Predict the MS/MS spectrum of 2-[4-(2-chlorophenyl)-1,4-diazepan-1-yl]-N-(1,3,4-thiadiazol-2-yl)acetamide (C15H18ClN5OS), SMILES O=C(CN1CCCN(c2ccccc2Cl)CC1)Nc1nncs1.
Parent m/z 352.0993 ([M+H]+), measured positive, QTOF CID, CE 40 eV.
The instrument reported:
m/z           abundance [%]
70.066        7
82.066        10
84.081        27
96.081        17
114.013       5
130.066       17
131.072       10
138.011       40
140.027       25
144.081       5
154.042       25
166.042       100
168.058       8
178.042       19
180.058       83
192.058       31
194.074       6
195.069       12
208.077       10
223.100       94
CCS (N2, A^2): 178.9
